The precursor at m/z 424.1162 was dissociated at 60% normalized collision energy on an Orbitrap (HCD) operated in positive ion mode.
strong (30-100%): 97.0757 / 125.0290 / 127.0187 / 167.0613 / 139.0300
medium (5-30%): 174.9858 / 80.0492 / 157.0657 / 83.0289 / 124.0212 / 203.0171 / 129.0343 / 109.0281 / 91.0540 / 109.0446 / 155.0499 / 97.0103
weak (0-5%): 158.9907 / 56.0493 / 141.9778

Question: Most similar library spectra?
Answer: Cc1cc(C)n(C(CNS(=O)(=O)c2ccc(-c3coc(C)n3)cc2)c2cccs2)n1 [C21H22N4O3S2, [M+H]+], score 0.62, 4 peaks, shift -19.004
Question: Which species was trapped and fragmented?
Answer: [M+H]+
Question: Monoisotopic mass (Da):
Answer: 423.1087
Question: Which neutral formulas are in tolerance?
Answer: C19H22FN3O3S2 (+0.6 ppm), C16H23FNO9P (-1.2 ppm), C16H15F2N7O5 (-3.2 ppm), C21H23ClFNO3S (+4.3 ppm); 107 CHNOPSFCl formulas within 5 ppm
Question: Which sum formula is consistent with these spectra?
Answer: C19H22FN3O3S2
Question: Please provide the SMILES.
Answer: CCOc1ccc(S(=O)(=O)NCC(c2ccsc2)n2nc(C)cc2C)cc1F
